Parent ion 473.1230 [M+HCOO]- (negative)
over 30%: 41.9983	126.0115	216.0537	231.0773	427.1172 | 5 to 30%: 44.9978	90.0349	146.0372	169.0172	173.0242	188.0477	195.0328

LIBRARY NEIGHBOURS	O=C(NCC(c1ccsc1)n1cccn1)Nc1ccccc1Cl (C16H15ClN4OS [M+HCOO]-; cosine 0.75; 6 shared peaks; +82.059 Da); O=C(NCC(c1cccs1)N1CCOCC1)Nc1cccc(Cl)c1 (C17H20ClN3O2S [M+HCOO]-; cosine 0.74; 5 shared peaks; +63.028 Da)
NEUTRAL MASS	428.1251
CANDIDATE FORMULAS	C18H25Cl2F3N2O2 (+0.7 ppm), C21H21ClN4O4 (-0.8 ppm), C26H20O6 (-2.8 ppm); 124 CHNOPSFCl formulas within 5 ppm
FORMULA	C21H21ClN4O4
SMILES	COc1ccc(-c2ccc(=O)n(CCNC(=O)Nc3ccccc3Cl)n2)cc1OC
INSTRUMENT	Orbitrap ID-X, MSn scans merged into one pseudo-MS2
COLLISION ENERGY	stepped or merged NCE 15/20/40/60
